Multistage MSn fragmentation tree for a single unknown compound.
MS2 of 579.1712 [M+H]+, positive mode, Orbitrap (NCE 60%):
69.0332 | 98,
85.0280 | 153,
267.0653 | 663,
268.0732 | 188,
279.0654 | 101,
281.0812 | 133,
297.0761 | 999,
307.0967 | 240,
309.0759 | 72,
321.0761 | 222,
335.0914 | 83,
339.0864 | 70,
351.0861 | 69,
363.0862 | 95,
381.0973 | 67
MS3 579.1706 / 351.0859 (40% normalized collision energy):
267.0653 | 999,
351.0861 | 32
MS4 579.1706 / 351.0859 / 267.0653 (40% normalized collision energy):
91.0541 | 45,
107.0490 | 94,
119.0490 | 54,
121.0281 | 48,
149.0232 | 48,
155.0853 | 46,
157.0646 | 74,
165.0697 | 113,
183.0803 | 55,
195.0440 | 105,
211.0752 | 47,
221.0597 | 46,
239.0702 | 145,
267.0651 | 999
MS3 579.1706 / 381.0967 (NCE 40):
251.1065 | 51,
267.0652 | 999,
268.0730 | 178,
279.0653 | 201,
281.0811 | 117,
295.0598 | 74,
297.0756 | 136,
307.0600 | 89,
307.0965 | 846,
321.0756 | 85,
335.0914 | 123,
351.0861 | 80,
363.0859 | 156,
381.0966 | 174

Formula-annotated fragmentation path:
C27H31O14+, minus C7H16O8 gives C20H15O6+, minus C4H4O2 gives C16H11O4+
C27H31O14+, minus C6H14O7 gives C21H17O7+
FORMULA: C27H30O14
CLASS: Phenylpropanoids and polyketides > Isoflavonoids
SMILES: c1cc(-c2coc3c(C4OC(CO)C(O)C(O)C4O)c(O)ccc3c2=O)ccc1OC1OC(CO)C(O)C(O)C1O
